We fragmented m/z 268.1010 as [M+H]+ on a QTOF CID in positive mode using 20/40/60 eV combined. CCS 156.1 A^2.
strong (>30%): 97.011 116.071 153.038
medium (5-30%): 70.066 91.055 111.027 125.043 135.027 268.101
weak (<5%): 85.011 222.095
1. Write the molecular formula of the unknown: C13H17NO3S
2. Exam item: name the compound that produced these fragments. (2R)-1-[4-(thiophen-2-yl)butanoyl]pyrrolidine-2-carboxylic acid
3. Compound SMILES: C(CCC(=O)N1CCCC1C(=O)O)c1cccs1
